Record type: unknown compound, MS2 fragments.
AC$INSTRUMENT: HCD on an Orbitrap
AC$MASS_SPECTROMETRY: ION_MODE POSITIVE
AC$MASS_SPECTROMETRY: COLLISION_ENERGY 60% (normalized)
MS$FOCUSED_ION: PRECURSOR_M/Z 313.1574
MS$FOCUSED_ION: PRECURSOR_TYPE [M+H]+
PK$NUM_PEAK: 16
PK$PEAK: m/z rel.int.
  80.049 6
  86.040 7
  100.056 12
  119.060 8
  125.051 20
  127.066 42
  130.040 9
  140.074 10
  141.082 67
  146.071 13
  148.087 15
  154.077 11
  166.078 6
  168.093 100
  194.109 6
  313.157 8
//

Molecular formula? C16H17FN6
Molecular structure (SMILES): n1cc(N2CCN(c3nc(C)nc(C)c3F)CC2)ccc1C#N
What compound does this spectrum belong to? 5-[4-(5-fluoro-2,6-dimethylpyrimidin-4-yl)piperazin-1-yl]pyridine-2-carbonitrile
